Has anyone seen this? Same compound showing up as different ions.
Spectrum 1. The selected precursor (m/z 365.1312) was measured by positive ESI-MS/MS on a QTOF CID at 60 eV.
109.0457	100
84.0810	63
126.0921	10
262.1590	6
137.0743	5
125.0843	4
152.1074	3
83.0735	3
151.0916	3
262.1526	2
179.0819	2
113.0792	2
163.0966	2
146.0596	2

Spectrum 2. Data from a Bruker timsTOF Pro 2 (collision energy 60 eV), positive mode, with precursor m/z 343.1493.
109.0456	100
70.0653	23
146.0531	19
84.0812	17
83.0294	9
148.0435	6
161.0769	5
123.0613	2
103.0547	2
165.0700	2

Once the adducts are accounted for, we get 342.1420 from 365.1312 as [M+Na]+; 342.1420 from 343.1493 as [M+H]+.
FORMULA: C16H23FN2O3S
FRAGMENTS: from the [M+H]+ precursor, 148.0435 C5H10NO2S+, 146.0531 C10H7F+, 109.0456 C7H6F+, 84.0812 C5H10N+, 70.0653 C4H8N+
SMILES: CC(CC(=O)N1CCCC1CS(N)(=O)=O)Cc1cccc(F)c1
